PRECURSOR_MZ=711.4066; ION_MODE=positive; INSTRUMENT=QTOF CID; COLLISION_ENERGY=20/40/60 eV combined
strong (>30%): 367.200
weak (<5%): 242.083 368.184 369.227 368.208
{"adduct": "[2M+Na]+", "neutral_mass": "344.2100", "formula": "C20H28N2O3", "fragments": "367.200 C20H28N2NaO3+; 242.083 C14H12NO3+", "rdbe": "8", "smiles": "COC(=O)C(C)(CNC(=O)NC1CC12CCCCC2)c1ccccc1"}
